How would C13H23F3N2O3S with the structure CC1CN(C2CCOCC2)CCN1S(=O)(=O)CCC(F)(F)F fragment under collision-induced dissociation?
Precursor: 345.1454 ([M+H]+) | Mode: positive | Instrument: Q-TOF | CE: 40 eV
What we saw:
# ProductMz, Int., Ion
84.0818, 15, C5H10N+
85.0659, 8, C5H9O+
85.0776, 36, 
97.0784, 6, C5H9N2+
101.1080, 8, C5H13N2+
111.0922, 6, C6H11N2+
112.1000, 3, C6H12N2+
113.1082, 5, C6H13N2+
114.0922, 65, C6H12NO+
126.0918, 8, C7H12NO+
128.1077, 74, C7H14NO+
204.0307, 5, C5H9F3NO2S+
261.0890, 31, C8H16F3N2O2S+
273.0889, 100, C9H16F3N2O2S+
287.1038, 5, C10H18F3N2O2S+
345.1463, 10, C13H24F3N2O3S+
CCS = 174.6
